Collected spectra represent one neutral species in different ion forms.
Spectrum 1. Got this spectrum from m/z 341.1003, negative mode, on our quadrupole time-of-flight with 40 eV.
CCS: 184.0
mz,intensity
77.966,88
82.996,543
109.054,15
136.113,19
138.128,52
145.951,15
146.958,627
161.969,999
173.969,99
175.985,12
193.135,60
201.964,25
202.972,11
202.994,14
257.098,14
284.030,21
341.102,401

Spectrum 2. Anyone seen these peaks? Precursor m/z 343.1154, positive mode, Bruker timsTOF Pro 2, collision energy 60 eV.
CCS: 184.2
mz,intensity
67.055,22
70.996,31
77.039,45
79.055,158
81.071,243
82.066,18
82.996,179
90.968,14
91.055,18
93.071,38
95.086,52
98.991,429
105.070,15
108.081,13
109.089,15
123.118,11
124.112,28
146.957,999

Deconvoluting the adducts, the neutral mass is 342.1076 from 341.1003 as [M-H]-; 342.1081 from 343.1154 as [M+H]+.
1. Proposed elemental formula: C15H22N2O3S2
2. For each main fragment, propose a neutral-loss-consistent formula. from the [M-H]- precursor, 173.969 C5H4NO2S2-, 161.969 C4H4NO2S2-, 146.958 C4H3O2S2-, 82.996 C4H3S-, 77.966 NO2S-
3. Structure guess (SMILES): C1C=C(C(C)(C)C)CCN1C(=O)CNS(=O)(=O)c1cccs1
